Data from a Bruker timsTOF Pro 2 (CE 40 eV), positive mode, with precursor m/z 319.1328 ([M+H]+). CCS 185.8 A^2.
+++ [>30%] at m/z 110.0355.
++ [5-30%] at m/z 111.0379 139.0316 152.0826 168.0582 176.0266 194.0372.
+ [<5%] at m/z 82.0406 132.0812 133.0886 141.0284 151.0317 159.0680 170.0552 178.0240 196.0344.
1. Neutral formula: C16H19ClN4O
2. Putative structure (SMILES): CC(C)n1cc(NC(=O)N2CCc3ccc(Cl)cc3C2)cn1
